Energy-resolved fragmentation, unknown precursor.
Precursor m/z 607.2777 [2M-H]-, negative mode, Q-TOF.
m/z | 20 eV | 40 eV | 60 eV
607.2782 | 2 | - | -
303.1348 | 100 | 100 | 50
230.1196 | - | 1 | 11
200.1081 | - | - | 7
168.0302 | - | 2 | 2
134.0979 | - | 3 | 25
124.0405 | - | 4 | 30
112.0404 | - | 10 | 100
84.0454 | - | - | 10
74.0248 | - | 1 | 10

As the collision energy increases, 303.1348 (C16H19N2O4-) gives way to 112.0404 (C5H6NO2-) as the dominant ion.
Formula	C16H20N2O4
Smiles	Cc1cc(C)c(N2CC(C(=O)NCC(=O)O)CC2=O)c(C)c1
